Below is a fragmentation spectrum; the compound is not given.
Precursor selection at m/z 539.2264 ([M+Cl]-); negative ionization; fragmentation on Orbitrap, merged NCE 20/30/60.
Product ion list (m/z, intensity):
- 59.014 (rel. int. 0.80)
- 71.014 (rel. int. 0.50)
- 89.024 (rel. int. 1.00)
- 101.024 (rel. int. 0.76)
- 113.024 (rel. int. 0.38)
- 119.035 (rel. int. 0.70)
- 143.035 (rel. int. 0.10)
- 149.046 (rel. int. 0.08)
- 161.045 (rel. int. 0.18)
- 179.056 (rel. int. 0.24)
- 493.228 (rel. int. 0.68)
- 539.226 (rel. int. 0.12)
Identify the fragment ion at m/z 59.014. C2H3O2-
Assign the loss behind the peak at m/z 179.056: C18H29ClO5
Formula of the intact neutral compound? C24H40O11
Proposed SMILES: CC1=CC(=O)CC(C)(C)C1CCC(C)OC1OC(COC2OCC(O)C(O)C2O)C(O)C(O)C1O
Give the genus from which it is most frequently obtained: Salacia
